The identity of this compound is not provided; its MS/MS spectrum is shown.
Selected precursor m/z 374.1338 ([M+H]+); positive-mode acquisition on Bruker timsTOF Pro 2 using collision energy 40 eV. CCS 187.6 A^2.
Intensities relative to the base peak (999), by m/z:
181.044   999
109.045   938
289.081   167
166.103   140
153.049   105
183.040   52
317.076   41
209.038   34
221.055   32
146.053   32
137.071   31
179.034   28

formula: C19H20FN3O2S
groups: amide; lactam; benzene ring; thiazole; aryl fluoride
smiles: O=C1CCCN1c1nc(CC(=O)N(Cc2ccccc2F)C2CC2)cs1
name: N-cyclopropyl-N-[(2-fluorophenyl)methyl]-2-[2-(2-oxopyrrolidin-1-yl)-1,3-thiazol-4-yl]acetamide
